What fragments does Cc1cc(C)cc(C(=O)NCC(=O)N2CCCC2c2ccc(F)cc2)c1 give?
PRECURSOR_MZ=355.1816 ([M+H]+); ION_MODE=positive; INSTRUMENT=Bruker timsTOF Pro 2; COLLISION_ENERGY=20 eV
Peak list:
peak	ProductMz	abundance	Annotation
1	166.1033	1.000	C10H13FN+
2	190.0867	0.316	C11H12NO2+
3	133.0654	0.260
4	149.0766	0.159	C10H10F+
5	162.0919	0.062	C10H12NO+
6	355.1812	0.030	C21H24FN2O2+
Ion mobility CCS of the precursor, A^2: 186.2
